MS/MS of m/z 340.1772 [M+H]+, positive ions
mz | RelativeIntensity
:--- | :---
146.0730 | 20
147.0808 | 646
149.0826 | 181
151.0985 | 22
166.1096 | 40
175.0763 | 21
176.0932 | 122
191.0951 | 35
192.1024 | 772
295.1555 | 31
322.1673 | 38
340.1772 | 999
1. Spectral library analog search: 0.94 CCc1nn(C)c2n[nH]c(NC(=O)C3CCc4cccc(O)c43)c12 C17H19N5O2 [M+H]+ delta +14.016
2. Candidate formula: C18H21N5O2
3. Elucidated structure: CCc1nn(C)c2[nH]nc(NC(=O)C3CCc4ccc(OC)cc43)c12
4. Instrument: Bruker timsTOF Pro 2
5. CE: 20 eV
6. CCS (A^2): 187.1
